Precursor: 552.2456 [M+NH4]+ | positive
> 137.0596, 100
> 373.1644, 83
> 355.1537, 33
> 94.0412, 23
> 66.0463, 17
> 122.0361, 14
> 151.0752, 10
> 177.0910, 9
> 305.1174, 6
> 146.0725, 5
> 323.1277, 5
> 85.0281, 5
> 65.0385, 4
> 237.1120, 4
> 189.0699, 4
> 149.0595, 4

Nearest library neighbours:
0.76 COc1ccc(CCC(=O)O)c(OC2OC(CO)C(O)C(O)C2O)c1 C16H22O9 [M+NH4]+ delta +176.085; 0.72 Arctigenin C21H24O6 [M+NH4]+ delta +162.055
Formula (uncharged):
C27H34O11
Assign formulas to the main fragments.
373.1644 C21H25O6+; 355.1537 C21H23O5+; 177.0910 C11H13O2+; 151.0752 C9H11O2+; 137.0596 C8H9O2+; 122.0361 C7H6O2+; 94.0412 C6H6O+; 66.0463 C5H6+
So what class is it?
Lignans, neolignans and related compounds / Lignan glycosides
Structural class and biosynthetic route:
Shikimates and Phenylpropanoids; Lignans; Dibenzylbutyrolactone lignans
What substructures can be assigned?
lactone; alcohol; methoxy; glycoside; benzene ring
Elucidated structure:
COc1ccc(CC2C(=O)OCC2Cc2ccc(OC3OC(CO)C(O)C(O)C3O)c(OC)c2)cc1OC
State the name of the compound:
Styraxlignolide f
Producing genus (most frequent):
Styrax
Instrument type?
Orbitrap ID-X, MSn scans merged into one pseudo-MS2
Collision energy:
NCE 15/20/40/60 merged
